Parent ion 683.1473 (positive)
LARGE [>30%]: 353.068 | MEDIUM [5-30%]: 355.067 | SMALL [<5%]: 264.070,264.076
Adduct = [2M+Na]+
Formula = C15H14N4O3S
Precursor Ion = C30H28N8NaO6S2+
Instrument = Bruker timsTOF Pro 2
Collision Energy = stepped 20/40/60 eV
Ccs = 251.2
